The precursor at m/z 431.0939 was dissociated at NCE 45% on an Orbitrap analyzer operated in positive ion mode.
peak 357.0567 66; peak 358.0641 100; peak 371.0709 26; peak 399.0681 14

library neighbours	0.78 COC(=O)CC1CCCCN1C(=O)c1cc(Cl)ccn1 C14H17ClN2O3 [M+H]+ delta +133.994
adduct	[M+H]+
neutral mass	430.0866
candidate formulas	C20H19ClN4O3S (0.0 ppm), C11H21ClFN8O3PS (-0.3 ppm), C16H24ClFO8S (+0.4 ppm), C10H25ClFN4O7PS (+2.8 ppm); 161 CHNOPSFCl formulas within 5 ppm
formula	C20H19ClN4O3S
neutral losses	CH4O (methanol) to 399.0681
groups	ester; alcohol; methoxy; benzene ring; thiophene; aryl chloride
smiles	COC(=O)CC1N=C(c2ccc(Cl)cc2)c2c(sc(CO)c2C)-n2c(C)nnc21
